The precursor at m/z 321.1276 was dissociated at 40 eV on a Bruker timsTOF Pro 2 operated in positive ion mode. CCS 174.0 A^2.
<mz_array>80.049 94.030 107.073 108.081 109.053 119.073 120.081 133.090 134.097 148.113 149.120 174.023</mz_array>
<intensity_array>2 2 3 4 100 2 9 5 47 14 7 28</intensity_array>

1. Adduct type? [M+H]+
2. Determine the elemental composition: C16H20N2O3S
3. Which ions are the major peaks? 174.023 C6H8NO3S+, 134.097 C9H12N+, 109.053 C6H7NO+
4. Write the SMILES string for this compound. COc1ccc(S(=O)(=O)Nc2c(C)cccc2C(C)C)cn1
